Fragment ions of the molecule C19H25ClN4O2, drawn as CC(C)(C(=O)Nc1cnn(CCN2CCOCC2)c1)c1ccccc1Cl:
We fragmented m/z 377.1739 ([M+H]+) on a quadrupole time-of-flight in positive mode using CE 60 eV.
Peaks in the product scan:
114.092 100
70.066 18
84.082 17
125.016 8
86.097 5
